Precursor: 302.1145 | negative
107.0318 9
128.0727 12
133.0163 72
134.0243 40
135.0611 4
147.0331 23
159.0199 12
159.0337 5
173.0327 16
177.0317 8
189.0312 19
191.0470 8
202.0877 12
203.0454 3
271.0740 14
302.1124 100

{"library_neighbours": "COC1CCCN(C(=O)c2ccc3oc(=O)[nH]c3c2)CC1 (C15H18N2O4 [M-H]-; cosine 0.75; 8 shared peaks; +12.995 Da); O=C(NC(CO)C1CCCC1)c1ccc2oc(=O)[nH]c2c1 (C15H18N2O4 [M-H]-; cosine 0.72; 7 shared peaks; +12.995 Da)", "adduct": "[M-H]-", "formula": "C15H17N3O4", "precursor_ion": "C15H16N3O4-", "fragments": "271.0740 C14H11N2O4-, 189.0312 C9H5N2O3-, 159.0199 C8H3N2O2-, 134.0243 C7H4NO2-, 133.0163 C7H3NO2-", "neutral_losses": "CH5N (methylamine) to 271.0740", "smiles": "CNC(=O)C1CCCN(C(=O)c2ccc3oc(=O)[nH]c3c2)C1", "instrument": "Bruker timsTOF Pro 2", "collision_energy": "40 eV", "ccs": "178.3"}
